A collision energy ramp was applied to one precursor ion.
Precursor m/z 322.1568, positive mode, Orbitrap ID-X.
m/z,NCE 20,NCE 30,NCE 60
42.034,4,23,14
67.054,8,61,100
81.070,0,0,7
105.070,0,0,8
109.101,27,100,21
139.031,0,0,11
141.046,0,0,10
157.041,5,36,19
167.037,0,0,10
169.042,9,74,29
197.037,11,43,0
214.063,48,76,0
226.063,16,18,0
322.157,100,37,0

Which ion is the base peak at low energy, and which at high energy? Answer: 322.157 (C18H25ClNO2+) and 67.054 (C5H7+), respectively.
{"adduct": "[M+H]+", "fragments": "226.063 C11H13ClNO2+; 214.063 C10H13ClNO2+; 197.037 C10H10ClO2+; 169.042 C9H10ClO+; 157.041 C8H10ClO+; 141.046 C8H10Cl+; 139.031 C8H8Cl+; 109.101 C8H13+", "formula": "C18H24ClNO2", "smiles": "Cc1cc(OCC(=O)NCCC2=CCCCC2)cc(C)c1Cl"}
